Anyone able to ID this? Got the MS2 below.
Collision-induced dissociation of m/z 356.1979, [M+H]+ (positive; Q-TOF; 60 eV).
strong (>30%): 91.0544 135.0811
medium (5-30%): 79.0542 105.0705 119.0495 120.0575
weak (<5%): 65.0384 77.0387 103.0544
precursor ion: C20H26N3O3+
formula: C20H25N3O3
rdbe: 10
groups: amide, methoxy, tertiary amine, benzene ring
smiles: CC(=O)Nc1ccc(NC(=O)CN(C)Cc2ccc(OC)c(C)c2)cc1
